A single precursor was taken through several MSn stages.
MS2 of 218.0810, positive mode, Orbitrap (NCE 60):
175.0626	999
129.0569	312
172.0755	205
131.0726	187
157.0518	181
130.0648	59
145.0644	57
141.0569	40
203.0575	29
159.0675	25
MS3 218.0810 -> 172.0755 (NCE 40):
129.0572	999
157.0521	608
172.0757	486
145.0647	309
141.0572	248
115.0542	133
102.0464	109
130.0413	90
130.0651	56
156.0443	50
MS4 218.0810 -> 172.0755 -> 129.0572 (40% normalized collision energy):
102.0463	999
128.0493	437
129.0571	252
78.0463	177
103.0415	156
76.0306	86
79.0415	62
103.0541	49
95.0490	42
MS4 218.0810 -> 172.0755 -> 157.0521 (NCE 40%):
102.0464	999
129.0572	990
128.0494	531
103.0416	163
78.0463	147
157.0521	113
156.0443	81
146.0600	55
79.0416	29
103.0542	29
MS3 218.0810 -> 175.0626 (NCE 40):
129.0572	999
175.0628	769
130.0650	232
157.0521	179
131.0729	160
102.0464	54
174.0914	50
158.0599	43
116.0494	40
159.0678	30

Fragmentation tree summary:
C12H12NO3+ -(CH2O2)-> C11H10NO+ -(C2H3O)-> C9H7N+
C12H12NO3+ -(CH2O2)-> C11H10NO+ -(CH3)-> C10H7NO+
C12H12NO3+ -(C2H3O)-> C10H9NO2+
{"adduct": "[M+H]+", "formula": "C12H11NO3", "smiles": "COc1ccc2cc(C(=O)O)c(C)nc2c1"}
